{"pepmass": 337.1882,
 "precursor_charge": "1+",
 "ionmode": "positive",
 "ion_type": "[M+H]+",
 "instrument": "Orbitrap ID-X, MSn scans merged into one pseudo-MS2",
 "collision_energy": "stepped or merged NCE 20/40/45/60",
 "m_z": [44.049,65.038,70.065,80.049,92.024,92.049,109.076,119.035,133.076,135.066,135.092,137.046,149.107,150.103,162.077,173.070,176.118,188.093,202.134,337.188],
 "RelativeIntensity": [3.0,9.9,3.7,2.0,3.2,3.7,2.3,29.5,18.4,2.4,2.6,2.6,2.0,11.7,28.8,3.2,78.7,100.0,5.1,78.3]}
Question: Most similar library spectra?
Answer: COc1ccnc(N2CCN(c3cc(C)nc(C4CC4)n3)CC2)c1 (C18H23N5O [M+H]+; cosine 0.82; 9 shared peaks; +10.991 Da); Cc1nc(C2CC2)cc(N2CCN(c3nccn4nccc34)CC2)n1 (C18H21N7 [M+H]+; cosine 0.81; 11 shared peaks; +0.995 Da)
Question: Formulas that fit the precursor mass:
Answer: C17H20N8 (-0.5 ppm), C14H29N2O5P (-1.4 ppm), C16H30ClFN2S (+2.1 ppm), C16H24N4O4 (+3.5 ppm); 13 CHNOPSFCl formulas within 5 ppm
Question: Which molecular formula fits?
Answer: C17H20N8
Question: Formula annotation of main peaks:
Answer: 188.093 C9H10N5+; 176.118 C10H14N3+; 162.077 C7H8N5+; 133.076 C8H9N2+; 119.035 C5H3N4+
Question: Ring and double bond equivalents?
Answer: 12
Question: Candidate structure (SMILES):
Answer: Cc1nc2c(c(N3CCN(c4ncnc5nc[nH]c45)CC3)n1)CCC2
Question: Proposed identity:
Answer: 6-(4-{2-methyl-5H,6H,7H-cyclopenta[d]pyrimidin-4-yl}piperazin-1-yl)-9H-purine
